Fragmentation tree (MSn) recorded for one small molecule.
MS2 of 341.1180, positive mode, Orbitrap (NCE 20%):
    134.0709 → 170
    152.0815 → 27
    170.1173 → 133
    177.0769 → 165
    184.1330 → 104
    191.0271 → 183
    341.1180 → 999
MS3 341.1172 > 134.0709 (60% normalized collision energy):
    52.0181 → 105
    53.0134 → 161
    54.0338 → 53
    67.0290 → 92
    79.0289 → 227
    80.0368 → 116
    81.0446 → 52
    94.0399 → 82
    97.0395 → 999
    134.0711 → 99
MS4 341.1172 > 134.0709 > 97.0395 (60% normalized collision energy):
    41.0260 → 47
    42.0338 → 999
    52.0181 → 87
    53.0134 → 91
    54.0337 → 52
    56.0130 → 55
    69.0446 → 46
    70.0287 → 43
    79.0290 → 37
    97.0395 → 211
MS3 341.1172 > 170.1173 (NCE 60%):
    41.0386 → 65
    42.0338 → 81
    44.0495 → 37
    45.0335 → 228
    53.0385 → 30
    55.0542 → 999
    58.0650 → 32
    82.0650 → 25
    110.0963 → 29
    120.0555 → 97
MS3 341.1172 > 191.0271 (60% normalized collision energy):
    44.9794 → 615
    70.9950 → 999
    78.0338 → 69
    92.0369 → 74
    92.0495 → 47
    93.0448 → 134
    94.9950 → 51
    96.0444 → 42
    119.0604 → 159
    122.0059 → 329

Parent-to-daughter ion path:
C16H17N6OS+ -(C9H9N3OS)-> C7H8N3+
C16H17N6OS+ -(C7H10N4)-> C9H7N2OS+
1. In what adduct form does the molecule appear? [M+H]+
2. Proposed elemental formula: C16H16N6OS
3. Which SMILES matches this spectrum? Cc1nc(-n2cccc2)sc1C(=O)N1CC(Nc2ncccn2)C1
